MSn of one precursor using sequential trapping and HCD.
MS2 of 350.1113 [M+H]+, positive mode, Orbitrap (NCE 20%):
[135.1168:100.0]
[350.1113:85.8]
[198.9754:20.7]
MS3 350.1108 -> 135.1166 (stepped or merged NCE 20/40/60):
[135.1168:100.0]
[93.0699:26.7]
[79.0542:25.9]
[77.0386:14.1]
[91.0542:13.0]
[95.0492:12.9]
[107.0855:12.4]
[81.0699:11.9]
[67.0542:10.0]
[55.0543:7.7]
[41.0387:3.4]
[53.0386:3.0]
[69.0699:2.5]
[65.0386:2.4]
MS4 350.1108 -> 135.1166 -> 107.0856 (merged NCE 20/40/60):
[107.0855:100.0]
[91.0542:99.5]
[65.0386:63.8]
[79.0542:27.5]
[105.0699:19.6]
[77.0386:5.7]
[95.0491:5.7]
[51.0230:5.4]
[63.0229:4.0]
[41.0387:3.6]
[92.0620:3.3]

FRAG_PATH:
C18H25BrNO+ -(C8H10BrNO)-> C10H15+ -(C2H4)-> C8H11+
- Formula: C18H24BrNO
- Can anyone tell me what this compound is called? ABMA
- Report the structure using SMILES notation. COc1ccc(Br)cc1CNC12CC3CC(CC(C3)C1)C2
